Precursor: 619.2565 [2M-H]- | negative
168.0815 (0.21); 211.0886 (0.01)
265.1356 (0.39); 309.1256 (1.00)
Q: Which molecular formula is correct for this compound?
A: C18H18N2O3
Q: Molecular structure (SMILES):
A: Cc1ccc(-c2cncc(C(=O)N3CCC(C(=O)O)C3)c2)cc1
Q: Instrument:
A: Bruker timsTOF Pro 2
Q: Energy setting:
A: 20/40/60 eV combined
Q: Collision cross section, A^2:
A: 235.6
